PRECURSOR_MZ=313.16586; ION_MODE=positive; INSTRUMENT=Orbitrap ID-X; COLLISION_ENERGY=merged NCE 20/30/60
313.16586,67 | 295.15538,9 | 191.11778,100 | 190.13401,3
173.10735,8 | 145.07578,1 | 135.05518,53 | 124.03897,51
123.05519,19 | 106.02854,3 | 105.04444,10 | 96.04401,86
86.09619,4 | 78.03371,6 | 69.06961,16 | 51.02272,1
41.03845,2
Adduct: [M+H]+
Neutral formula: C17H20N4O2
How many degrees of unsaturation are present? 10
Which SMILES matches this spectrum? O=C(NCCCCCNC(=O)c1ccccn1)c1ccccn1
